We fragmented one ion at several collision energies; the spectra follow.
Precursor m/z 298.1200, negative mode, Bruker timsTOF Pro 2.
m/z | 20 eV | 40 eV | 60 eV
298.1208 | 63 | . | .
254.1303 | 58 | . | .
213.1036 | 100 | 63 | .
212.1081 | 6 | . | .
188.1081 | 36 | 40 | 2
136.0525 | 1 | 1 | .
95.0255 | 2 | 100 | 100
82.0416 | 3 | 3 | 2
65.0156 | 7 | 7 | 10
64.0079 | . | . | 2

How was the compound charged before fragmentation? [M-H]-
Assign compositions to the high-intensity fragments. 254.1303 C15H16N3O-; 188.1081 C12H14NO-; 95.0255 C4H3N2O-; 65.0156 C3HN2-
Formula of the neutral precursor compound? C16H17N3O3
Structure, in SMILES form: n1[nH]c(C(=O)O)cc1NC(=O)C1CC(C)(c2ccccc2)C1
